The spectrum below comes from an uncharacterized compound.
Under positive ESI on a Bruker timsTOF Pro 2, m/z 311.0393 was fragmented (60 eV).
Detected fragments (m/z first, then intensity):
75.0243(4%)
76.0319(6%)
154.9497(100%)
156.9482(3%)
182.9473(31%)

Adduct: [M+H]+
Formula: C13H15BrN2O2
Smiles: CC1CN(C(=O)c2ccc(Br)cc2)CC1C(N)=O
